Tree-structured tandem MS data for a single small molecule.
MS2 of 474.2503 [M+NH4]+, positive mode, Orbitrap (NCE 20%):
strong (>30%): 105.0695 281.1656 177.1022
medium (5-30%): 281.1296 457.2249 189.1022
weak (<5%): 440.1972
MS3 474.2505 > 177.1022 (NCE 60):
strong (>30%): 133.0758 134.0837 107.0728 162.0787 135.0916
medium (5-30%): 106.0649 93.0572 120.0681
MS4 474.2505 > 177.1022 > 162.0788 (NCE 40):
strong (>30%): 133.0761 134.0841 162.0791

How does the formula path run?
C27H32N5O3+ -(C17H19N3O2)-> C10H13N2O+ -(CH3)-> C9H10N2O+
formula	C27H28N4O3
smiles	C1Cc2cc(NC(=O)NCc3cccc(C(=O)NCc4ccc(C)cc4)c3)ccc2N(C)C1=O
